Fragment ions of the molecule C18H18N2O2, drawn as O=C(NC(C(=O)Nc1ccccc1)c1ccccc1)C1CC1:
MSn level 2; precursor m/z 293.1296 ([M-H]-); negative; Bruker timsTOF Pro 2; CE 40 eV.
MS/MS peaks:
174.0922;100, 104.0494;7, 92.0517;5, 132.0470;4
